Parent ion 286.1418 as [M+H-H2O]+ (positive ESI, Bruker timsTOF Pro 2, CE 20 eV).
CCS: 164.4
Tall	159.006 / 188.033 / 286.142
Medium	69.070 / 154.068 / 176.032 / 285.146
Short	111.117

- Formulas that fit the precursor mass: C15H20F3NO2 (+1.6 ppm), C9H22FN3O7 (+3.0 ppm), C10H21ClF3N5 (+4.4 ppm), C8H23FN5O4P (-6.9 ppm), C14H26NO2PS (+9.6 ppm); 26 CHNOPSFCl formulas within 10 ppm
- Composition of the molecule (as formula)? C15H20F3NO2
- Report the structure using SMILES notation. CC(C)CC(CCO)CNC(=O)c1cc(F)c(F)c(F)c1
- Name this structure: 3,4,5-trifluoro-N-[4-hydroxy-2-(2-methylpropyl)butyl]benzamide
